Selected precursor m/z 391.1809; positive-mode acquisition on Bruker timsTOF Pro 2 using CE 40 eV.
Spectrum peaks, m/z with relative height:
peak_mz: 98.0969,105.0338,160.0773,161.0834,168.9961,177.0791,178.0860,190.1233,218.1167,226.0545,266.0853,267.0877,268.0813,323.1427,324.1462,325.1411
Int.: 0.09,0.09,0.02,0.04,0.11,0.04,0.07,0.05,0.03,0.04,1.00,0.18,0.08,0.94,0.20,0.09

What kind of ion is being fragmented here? [M+H]+. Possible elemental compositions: C14H30O12 (-0.3 ppm), C11H28ClFN8O2S (+2.0 ppm), C19H26N4O3S (+2.7 ppm), C13H28F2N4O5S (-3.1 ppm), C15H22N10OS (+9.6 ppm); 104 CHNOPSFCl formulas within 10 ppm. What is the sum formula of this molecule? C19H26N4O3S. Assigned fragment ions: 323.1427 C16H23N2O3S+; 266.0853 C13H16NO3S+; 168.9961 C7H5O3S+. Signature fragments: 105.0338 = benzoyl. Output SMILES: C1CCCCN(S(=O)(=O)c2cccc(C(=O)NCCCn3ccnc3)c2)C1. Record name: 3-(azepane-1-sulfonyl)-N-[3-(1H-imidazol-1-yl)propyl]benzamide.
